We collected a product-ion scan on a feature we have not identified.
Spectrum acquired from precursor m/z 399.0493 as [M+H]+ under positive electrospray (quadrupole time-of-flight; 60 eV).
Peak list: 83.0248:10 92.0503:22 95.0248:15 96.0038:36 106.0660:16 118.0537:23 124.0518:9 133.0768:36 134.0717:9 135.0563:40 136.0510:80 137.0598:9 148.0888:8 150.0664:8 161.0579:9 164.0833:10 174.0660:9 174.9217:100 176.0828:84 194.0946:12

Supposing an [M+H]+ ion, M works out to 399.0493 - 1.0073 = 398.0420 Da.
The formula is C15H19BrN4O2S (+2.0 ppm, RDBE 8).
Given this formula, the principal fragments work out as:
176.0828 C9H10N3O+, loss of C6H10BrNOS
174.9217 C5H4BrS+, loss of C10H16N4O2
136.0510 C6H6N3O+, loss of C9H14BrNOS
135.0563 C7H7N2O+, loss of C8H13BrN2OS
133.0768 C8H9N2+, loss of C7H11BrN2O2S
118.0537 C7H6N2+, loss of C8H14BrN2O2S
106.0660 C7H8N+, loss of C8H12BrN3O2S
96.0038 C5H4S+, loss of C10H16BrN4O2
92.0503 C6H6N+, loss of C9H14BrN3O2S
Fragments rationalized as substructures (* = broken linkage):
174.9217 *Cc1ccc(Br)s1
135.0563 *c1cc(C2CCCO2)nn1*
96.0038 *Cc1ccc(*)s1
Structure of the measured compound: 3-[(5-bromothiophen-2-yl)methyl]-3-methyl-1-[1-methyl-3-(oxolan-2-yl)-1H-pyrazol-5-yl]urea, C15H19BrN4O2S, CN(Cc1ccc(Br)s1)C(=O)Nc1cc(C2CCCO2)nn1C.
